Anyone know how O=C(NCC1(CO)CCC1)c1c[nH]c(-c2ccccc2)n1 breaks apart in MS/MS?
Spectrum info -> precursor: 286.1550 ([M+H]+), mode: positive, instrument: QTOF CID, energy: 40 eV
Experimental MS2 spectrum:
171.056 <100>, 116.050 <19>, 143.061 <12>, 189.066 <3>, 81.070 <2>
